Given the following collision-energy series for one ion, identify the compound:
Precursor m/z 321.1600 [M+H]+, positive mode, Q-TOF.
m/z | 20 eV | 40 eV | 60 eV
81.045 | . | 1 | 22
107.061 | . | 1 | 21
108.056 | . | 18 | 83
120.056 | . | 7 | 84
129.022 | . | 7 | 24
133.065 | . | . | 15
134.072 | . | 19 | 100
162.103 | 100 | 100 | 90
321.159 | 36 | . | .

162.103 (C9H12N3+) is most intense at low collision energy but is overtaken by 134.072 (C7H8N3+) at high collision energy.
formula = C15H21ClN6
smiles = n1ncccc1N1CCCC(N(C)Cc2nn(C)cc2Cl)C1
